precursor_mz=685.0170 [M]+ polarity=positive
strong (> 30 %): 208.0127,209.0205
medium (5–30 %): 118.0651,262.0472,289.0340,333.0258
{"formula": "C22H22N8O8PS4+", "precursor_ion": "C22H22N8O8PS4+", "class": "Lactams / Beta lactams", "smiles": "CCON=C(C(=O)NC1C(=O)N2C(C(=O)O)=C(Sc3nc(-c4cc[n+](C)cc4)cs3)CSC12)c1nsc(NP(=O)(O)O)n1", "name": "ceftaroline", "instrument": "Orbitrap ID-X", "collision_energy": "NCE 20%"}
